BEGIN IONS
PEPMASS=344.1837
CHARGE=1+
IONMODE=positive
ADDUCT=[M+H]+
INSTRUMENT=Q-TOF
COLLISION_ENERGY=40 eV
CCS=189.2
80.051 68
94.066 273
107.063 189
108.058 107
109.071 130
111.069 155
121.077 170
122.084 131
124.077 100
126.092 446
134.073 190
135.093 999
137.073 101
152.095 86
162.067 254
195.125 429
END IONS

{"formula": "C16H21N7O2", "smiles": "COC1CN(Cc2cc(-c3cnn(C)c3)no2)CC1c1cn(C)nn1"}
